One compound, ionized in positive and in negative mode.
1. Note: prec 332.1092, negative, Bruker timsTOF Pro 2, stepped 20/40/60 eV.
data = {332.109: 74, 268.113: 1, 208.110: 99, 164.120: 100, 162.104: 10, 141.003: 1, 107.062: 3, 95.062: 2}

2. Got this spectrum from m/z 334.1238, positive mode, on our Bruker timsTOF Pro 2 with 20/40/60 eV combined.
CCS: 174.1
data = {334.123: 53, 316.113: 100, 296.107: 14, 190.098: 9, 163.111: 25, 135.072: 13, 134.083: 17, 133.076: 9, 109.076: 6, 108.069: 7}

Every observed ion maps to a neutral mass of 333.1165 from 332.1092 as [M-H]-, 333.1165 from 334.1238 as [M+H]+.
Give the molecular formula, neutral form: C13H20FN3O4S. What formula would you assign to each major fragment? from the [M-H]- precursor, 208.110 C10H14N3O2-; 164.120 C9H14N3-; 162.104 C9H12N3-. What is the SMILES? Cc1nc(C2CCCN(S(=O)(=O)CCCF)C2)[nH]c1C(=O)O.
